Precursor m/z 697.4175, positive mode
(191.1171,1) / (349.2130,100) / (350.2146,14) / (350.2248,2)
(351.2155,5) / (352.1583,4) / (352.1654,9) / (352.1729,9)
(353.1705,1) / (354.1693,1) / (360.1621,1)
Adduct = [2M+H]+
Neutral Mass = 348.2049
Formula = C19H28N2O4
Precursor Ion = C38H57N4O8+
Fragments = 349.2130 C19H29N2O4+
Smiles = CN(CC(=O)O)CC1CN(C(=O)c2ccccc2C(C)(C)C)CCO1
Instrument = Bruker timsTOF Pro 2
Collision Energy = 20 eV
Ccs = 260.4
